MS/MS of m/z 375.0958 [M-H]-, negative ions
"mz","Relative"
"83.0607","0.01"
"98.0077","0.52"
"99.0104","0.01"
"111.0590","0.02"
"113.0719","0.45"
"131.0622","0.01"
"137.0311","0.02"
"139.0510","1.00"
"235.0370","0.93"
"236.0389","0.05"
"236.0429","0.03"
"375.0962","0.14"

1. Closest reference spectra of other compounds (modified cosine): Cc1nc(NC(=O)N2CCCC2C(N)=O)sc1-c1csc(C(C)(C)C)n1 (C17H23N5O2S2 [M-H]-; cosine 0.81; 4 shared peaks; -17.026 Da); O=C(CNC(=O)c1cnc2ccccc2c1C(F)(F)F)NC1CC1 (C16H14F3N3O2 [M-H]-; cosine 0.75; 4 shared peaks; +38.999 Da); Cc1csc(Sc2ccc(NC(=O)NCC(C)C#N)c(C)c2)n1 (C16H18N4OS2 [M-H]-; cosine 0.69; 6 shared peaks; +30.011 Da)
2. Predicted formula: C17H20N4O2S2
3. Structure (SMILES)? Cc1csc(Sc2ccc(NC(=O)NC3CCCNC3=O)c(C)c2)n1
4. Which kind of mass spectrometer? Bruker timsTOF Pro 2
5. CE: 20/40/60 eV combined
6. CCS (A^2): 200.0
